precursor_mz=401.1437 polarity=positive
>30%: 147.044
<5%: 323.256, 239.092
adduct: [M+H]+
neutral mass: 400.1369
formula: C18H24O10
precursor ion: C18H25O10+
fragments: 239.092 C12H15O5+, 147.044 C9H7O2+
neutral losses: C6H10O5 (an anhydrohexose) to 239.092
name: Regaloside A
smiles: O=C(C=Cc1ccc(O)cc1)OCC(O)COC1OC(CO)C(O)C(O)C1O
main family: Liliaceae
instrument: Orbitrap ID-X
collision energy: NCE 20
